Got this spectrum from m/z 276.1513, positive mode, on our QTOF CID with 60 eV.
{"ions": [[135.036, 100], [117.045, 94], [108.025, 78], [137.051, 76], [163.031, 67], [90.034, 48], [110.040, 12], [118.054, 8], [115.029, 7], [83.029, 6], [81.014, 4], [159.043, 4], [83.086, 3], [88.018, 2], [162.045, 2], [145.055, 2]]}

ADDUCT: [M+H]+
FORMULA: C15H18FN3O
SMILES: CN(C(=O)c1ccc2[nH]cnc2c1F)C1(C)CCCC1
